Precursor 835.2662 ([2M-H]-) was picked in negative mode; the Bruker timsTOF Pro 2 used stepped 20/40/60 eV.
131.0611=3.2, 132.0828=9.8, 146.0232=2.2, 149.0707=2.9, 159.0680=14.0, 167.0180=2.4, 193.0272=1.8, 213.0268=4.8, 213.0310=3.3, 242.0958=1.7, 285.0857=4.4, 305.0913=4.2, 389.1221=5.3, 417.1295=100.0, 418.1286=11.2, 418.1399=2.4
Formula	C19H17F3N6O2
Rdbe	13
Smiles	Cc1ccc(-c2nnn(C(C)C(=O)NCC(=O)Nc3ccc(F)c(F)c3F)n2)cc1
Name	2-[5-(4-methylphenyl)-2H-1,2,3,4-tetrazol-2-yl]-N-{[(2,3,4-trifluorophenyl)carbamoyl]methyl}propanamide
